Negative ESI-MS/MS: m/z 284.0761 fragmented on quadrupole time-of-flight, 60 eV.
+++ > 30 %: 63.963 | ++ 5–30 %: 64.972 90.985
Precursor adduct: [M-H]-
Formula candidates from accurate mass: C13H16FNO3S (-0.4 ppm), C9H15F3N3O2P (-7.1 ppm), C9H16FNO8 (-9.2 ppm); 30 CHNOPSFCl formulas within 10 ppm
Suggest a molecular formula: C13H16FNO3S
Fragment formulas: 90.985 C2H3O2S-, 64.972 HO2S-, 63.963 O2S-
Give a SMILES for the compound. Cc1cc(CNC(=O)C2CCS(=O)(=O)C2)ccc1F
What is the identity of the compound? N-[(4-fluoro-3-methylphenyl)methyl]-1,1-dioxo-1lambda6-thiolane-3-carboxamide
